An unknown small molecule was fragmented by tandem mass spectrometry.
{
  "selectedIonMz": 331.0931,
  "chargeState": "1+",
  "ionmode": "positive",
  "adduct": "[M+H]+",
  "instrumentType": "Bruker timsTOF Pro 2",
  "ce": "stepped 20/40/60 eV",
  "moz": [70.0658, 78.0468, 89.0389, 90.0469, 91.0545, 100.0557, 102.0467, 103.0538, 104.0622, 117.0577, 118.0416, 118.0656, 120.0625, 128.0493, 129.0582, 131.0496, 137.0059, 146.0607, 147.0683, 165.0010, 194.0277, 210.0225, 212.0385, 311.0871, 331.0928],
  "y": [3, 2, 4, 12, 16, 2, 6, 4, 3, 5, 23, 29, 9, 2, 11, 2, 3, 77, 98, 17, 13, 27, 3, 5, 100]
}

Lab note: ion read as [M+H]+, so M = 331.0931 - 1.0073 = 330.0858 Da.
Taking C14H16F2N2O3S from the 83 candidates at 10 ppm (+2.6 ppm error, RDBE 7).
Taking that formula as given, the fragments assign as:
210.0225 C9H8NO3S+, loss of C5H9F2N
165.0010 C8H5O2S+, loss of C6H12F2N2O
147.0683 C9H9NO+, loss of C5H8F2NO2S
118.0656 C8H8N+, loss of C6H9F2NO3S
118.0416 C8H6O+, loss of C6H11F2N2O2S
91.0545 C7H7+, loss of C7H10F2N2O3S; benzyl/tropylium
90.0469 C7H6+, loss of C7H11F2N2O3S
Explained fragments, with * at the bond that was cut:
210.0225 *S(=O)(=O)c1ccc2c(c1)C(=O)NCC2
147.0683 *c1ccc2c(c1)C(=O)NCC2
With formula C14H16F2N2O3S, the structure that explains the spectrum is O=C1NCCc2ccc(S(=O)(=O)N(CC(F)F)C3CC3)cc21.
